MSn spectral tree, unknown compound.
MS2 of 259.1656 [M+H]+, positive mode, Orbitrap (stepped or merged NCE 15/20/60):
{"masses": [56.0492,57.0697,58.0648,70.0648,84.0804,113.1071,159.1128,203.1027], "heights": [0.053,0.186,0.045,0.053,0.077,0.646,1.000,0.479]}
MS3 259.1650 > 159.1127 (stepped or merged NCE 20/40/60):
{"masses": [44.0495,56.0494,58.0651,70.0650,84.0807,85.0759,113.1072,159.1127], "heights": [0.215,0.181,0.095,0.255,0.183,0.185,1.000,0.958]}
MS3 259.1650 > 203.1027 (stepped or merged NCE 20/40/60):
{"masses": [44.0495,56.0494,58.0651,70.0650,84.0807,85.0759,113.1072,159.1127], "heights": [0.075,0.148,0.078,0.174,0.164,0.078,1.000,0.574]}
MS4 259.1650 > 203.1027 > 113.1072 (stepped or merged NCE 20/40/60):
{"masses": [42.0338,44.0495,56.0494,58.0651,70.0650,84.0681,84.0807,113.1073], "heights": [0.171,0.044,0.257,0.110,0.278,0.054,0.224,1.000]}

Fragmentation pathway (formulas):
C12H23N2O4+ -(C5H8O2)-> C7H15N2O2+
C12H23N2O4+ -(C4H8)-> C8H15N2O4+ -(C2H2O4)-> C6H13N2+
MolecularFormula:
C12H22N2O4
Best-matching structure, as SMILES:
CC(C(=O)O)N1CCN(C(=O)OC(C)(C)C)CC1
